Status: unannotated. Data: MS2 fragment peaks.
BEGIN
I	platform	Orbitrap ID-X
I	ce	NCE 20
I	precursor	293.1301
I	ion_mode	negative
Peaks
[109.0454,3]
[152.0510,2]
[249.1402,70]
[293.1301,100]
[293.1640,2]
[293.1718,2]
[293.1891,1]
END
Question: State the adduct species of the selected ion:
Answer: [M-H]-
Question: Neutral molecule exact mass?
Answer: 294.1380
Question: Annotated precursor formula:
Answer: C15H18FN2O3-
Question: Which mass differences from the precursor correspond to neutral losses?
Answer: CO2 (carbon dioxide) to 249.1402
Question: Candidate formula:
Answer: C15H19FN2O3
Question: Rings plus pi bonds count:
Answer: 7
Question: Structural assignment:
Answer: Cc1cc(C(=O)N2CCCN(CC(=O)O)CC2)ccc1F
